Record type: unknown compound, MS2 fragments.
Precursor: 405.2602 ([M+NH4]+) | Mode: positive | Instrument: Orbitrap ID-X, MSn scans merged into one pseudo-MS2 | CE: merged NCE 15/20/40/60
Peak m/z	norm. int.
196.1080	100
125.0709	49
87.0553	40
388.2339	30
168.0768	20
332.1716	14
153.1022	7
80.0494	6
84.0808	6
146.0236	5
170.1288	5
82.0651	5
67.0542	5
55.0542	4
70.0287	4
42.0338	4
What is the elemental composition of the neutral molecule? C20H29N5O3
Assigned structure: CC(C)(C)NC(=O)c1cccc(NC(=O)N2CCC(N3CCNC3=O)CC2)c1
